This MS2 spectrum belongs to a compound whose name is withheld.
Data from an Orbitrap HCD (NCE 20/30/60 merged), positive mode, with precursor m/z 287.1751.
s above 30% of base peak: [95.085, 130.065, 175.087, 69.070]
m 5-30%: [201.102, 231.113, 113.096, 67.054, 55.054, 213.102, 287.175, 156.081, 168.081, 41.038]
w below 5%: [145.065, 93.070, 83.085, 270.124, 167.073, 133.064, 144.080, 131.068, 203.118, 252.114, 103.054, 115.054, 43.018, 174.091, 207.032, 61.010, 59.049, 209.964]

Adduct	[M+H]+
Formula	C17H22N2O2
Smiles	CC1(C)CC(NC(=O)Cn2ccc3ccccc32)CCO1
